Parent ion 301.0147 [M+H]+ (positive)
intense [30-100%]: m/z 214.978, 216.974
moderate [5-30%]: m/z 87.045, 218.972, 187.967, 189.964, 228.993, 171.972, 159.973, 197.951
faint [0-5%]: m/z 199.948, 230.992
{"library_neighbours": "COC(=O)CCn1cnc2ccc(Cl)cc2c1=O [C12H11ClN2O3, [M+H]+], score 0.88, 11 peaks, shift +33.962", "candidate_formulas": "C12H10Cl2N2O3 (+1.9 ppm), C9H6F5N2O2P (-4.3 ppm), C7H10ClFN4O4S (-7.0 ppm), C13H13ClO2S2 (+9.6 ppm); 77 CHNOPSFCl formulas within 10 ppm", "formula": "C12H10Cl2N2O3", "smiles": "COC(=O)CCn1cnc2c(Cl)cc(Cl)cc2c1=O", "instrument": "Bruker timsTOF Pro 2", "collision_energy": "40 eV", "ccs": "160.7"}
